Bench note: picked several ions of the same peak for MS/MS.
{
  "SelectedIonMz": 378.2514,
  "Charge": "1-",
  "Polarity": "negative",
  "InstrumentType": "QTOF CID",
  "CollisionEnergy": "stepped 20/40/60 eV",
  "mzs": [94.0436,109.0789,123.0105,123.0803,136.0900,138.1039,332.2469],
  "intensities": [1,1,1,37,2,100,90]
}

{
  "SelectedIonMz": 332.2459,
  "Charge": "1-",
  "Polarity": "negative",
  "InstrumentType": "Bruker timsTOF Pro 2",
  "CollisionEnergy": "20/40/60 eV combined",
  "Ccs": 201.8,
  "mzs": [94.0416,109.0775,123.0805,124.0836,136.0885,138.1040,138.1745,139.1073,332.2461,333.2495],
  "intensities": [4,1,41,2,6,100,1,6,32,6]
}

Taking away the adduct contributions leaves 333.2532 from 378.2514 as [M+HCOO]-; 333.2532 from 332.2459 as [M-H]-.
Formula	C18H31N5O
Fragments	from the [M-H]- precursor, 138.1040 C7H12N3-, 136.0885 C7H10N3-, 94.0416 C4H4N3-
Smiles	CCCc1cc(NC(=O)NC2CCN(CC3CCCC3)C2)n(C)n1
